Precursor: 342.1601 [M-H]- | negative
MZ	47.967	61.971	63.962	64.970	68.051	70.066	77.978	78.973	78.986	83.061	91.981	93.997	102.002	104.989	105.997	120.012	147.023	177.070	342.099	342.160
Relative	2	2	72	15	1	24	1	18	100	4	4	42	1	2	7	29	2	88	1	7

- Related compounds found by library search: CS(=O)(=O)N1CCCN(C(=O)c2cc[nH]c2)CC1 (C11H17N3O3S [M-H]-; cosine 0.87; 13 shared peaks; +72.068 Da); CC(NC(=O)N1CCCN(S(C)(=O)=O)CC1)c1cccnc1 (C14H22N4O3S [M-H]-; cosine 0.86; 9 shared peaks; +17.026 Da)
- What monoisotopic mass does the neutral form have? 343.1678
- Give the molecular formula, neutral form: C14H25N5O3S
- Main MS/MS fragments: 177.070 C6H13N2O2S-; 120.012 C3H6NO2S-; 93.997 CH4NO2S-; 78.986 CH3O2S-; 78.973 HNO2S-; 70.066 C4H8N-; 64.970 HO2S-; 63.962 O2S-
- Which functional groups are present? sulfonamide, urea, pyrazole
- Suggested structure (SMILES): CCn1nc(C)c(NC(=O)N2CCCN(S(C)(=O)=O)CC2)c1C
- MS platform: Orbitrap ID-X, MSn scans merged into one pseudo-MS2
- CE: stepped or merged NCE 15/20/40/60
